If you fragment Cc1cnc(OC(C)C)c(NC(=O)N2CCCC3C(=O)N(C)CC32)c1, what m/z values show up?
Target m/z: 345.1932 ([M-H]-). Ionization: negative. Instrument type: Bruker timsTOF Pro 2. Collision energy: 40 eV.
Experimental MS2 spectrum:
major: 149.0353 [C7H5N2O2-]; 153.1030 [C8H13N2O-]
moderate: 151.0880 [C8H11N2O-]; 122.0477 [C6H6N2O-]; 148.0285 [C7H4N2O2-]
minor: 123.0556 [C6H7N2O-]
Collision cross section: 189.7
